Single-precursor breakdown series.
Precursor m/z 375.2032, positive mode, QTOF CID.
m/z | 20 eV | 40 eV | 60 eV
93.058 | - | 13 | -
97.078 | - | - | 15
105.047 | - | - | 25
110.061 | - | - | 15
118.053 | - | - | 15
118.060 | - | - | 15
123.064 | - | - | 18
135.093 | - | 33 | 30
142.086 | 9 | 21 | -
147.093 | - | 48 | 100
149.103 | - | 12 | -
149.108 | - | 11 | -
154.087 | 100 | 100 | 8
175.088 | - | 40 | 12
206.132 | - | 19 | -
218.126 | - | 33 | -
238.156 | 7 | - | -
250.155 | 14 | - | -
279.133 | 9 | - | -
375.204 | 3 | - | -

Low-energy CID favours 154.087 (C8H12NO2+), whereas high-energy CID favours 147.093 (C9H11N2+).
1. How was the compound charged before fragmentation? [M+H]+
2. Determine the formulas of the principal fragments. 250.155 C13H20N3O2+, 206.132 C11H16N3O+, 175.088 C10H11N2O+, 154.087 C8H12NO2+, 149.108 C9H13N2+, 147.093 C9H11N2+, 142.086 C7H12NO2+, 135.093 C8H11N2+
3. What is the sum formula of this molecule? C19H26N4O4
4. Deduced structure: COCCN1C(=O)CC(CNC(=O)c2cocc2C)C1c1cnn(C)c1C
